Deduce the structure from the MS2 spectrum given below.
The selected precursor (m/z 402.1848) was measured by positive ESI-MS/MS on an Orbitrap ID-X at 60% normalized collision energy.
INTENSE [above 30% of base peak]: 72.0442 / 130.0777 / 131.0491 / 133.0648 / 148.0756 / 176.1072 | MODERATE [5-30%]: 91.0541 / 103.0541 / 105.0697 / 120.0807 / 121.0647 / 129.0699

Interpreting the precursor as [M+H]+ gives M = 402.1848 - 1.0073, i.e. 401.1775 Da.
Mass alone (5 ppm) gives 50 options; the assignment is C21H27N3O3S, error +0.5 ppm, RDBE 10.
Interpreting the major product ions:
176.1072 C11H14NO+, loss of C10H14N2O2S
148.0756 C9H10NO+, loss of C12H18N2O2S
133.0648 C9H9O+, loss of C12H19N3O2S
131.0491 C9H7O+, loss of C12H21N3O2S
130.0777 C10H10+, loss of C11H18N3O3S
129.0699 C10H9+, loss of C11H19N3O3S
120.0807 C8H10N+, loss of C13H18N2O3S
91.0541 C7H7+, loss of C14H21N3O3S; benzyl/tropylium
72.0442 C3H6NO+, loss of C18H22N2O2S
Fragment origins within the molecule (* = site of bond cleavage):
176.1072 *CCc1cccc(C(=O)N(C)C)c1
148.0756 *c1cccc(C(=O)N(C)C)c1
133.0648 *CCc1cccc(C(*)=O)c1
131.0491 *CCc1cccc(C(*)=O)c1
Taken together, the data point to CN(C)C(=O)c1cccc(CCNC2CCCc3ccc(S(N)(=O)=O)cc32)c1 (C21H27N3O3S).
